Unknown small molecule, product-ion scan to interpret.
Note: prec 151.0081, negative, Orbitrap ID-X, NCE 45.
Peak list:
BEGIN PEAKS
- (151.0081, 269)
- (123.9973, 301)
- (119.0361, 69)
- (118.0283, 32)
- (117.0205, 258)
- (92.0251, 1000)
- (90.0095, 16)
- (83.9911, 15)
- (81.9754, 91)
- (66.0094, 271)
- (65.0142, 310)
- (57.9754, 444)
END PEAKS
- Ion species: [M-H]-
- Elemental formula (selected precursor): C5H3N4S-
- Give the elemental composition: C5H4N4S
- RDBE: 6
- Into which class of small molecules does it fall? Purines and purine derivatives
- Resolved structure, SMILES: Sc1ncnc2nc[nH]c12
- Common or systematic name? mercaptopurine
